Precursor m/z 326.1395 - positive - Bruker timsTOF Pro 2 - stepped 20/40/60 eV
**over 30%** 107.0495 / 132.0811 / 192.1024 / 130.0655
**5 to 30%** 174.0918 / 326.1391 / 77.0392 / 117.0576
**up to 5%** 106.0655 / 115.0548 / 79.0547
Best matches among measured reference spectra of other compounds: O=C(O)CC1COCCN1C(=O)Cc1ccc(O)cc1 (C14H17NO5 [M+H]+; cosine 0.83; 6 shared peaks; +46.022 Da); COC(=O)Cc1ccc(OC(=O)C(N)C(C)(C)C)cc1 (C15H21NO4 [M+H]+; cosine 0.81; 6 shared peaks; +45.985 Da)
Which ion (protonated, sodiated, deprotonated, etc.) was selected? [M+H]+
Formulas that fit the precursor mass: C19H19NO4 (+2.5 ppm), C9H17F6N5O (-4.6 ppm), C13H24ClNO6 (+9.3 ppm); 44 CHNOPSFCl formulas within 10 ppm
Composition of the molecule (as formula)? C19H19NO4
Parent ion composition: C19H20NO4+
Anything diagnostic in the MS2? 107.0495 = hydroxybenzyl; 77.0392 = phenyl
What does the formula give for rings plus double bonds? 11
Compound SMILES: O=C(O)CC1CCN(C(=O)Cc2ccc(O)cc2)c2ccccc21
